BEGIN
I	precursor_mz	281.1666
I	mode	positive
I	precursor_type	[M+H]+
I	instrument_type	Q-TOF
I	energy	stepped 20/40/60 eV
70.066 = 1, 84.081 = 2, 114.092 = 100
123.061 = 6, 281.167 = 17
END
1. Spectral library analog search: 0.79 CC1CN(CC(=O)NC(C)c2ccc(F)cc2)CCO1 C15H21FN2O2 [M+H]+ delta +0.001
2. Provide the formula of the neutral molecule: C15H21FN2O2
3. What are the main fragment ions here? 123.061 C8H8F+, 114.092 C6H12NO+
4. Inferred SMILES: C(C)(C(=O)NCc1ccc(F)c(C)c1)N1CCOCC1
